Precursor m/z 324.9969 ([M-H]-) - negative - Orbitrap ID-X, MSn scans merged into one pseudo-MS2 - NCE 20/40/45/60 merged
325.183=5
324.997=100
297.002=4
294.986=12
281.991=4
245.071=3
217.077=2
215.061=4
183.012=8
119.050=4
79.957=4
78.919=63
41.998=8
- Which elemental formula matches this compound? C16H11BrN2O
- Formula, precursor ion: C16H10BrN2O-
- Give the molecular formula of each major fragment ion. 297.002 C15H10BrN2-; 294.986 C15H8BrN2-; 281.991 C15H9BrN-; 215.061 C15H7N2-; 119.050 C8H7O-; 78.919 Br-; 41.998 CNO-
- Compound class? Benzazepines
- Chemical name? kenpaullone
- Proposed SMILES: O=C1Cc2c([nH]c3ccc(Br)cc23)-c2ccccc2N1
